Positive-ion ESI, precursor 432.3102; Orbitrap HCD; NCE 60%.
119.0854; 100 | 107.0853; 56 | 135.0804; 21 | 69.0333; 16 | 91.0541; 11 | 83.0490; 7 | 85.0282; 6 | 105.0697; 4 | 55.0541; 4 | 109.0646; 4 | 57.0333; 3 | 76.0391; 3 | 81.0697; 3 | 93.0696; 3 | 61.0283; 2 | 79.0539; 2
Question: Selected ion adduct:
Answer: [M+H-H2O]+
Question: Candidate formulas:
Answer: C24H45F2NO2S (-0.9 ppm), C26H43NO5 (-1.4 ppm), C27H47NS2 (-3.3 ppm); 15 CHNOPSFCl formulas within 5 ppm
Question: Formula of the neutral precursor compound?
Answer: C26H43NO5
Question: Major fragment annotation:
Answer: 135.0804 C9H11O+, 119.0854 C9H11+, 107.0853 C8H11+
